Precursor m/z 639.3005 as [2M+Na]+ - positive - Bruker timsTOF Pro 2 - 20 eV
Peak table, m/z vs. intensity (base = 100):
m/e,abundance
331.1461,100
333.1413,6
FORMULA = C16H24N2O2S
PRECURSOR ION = C32H48N4NaO4S2+
RDBE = 6
